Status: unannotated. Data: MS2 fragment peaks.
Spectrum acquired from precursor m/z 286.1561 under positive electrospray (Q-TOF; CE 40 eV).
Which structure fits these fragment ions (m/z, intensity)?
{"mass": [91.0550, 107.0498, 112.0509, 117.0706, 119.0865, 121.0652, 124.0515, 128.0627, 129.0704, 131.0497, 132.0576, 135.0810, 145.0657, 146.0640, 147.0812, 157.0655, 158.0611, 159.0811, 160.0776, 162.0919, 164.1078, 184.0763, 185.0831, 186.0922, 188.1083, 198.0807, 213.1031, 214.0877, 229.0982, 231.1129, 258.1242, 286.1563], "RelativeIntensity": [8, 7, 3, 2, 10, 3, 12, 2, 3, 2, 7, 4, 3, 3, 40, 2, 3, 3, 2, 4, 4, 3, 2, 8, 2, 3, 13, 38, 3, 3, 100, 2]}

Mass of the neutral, [M+H]+ basis: 286.1561 - 1.0073 = 285.1488 Da
Candidates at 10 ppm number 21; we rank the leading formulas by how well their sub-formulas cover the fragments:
C16H19N3O2 +3.8 ppm, 98%
C7H21FN7O2P +3.5 ppm, 87%
C9H16FN9O +9.3 ppm, 84%
C11H20ClN7 +6.8 ppm, 83%
Chosen: C16H19N3O2. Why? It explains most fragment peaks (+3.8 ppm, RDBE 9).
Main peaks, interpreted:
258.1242 C14H16N3O2+, loss of ethylene (C2H4)
147.0812 C10H11O+, loss of C6H9N3O
132.0576 C7H6N3+, loss of C9H14O2
124.0515 C5H6N3O+, loss of C11H14O
119.0865 C9H11+, loss of C7H9N3O2
107.0498 C7H7O+, loss of C9H13N3O; hydroxybenzyl
91.0550 C7H7+, loss of C9H13N3O2; benzyl/tropylium
It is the C16H19N3O2 compound drawn as CCOc1cc(N2CCc3ccc(O)cc3CC2)ncn1.
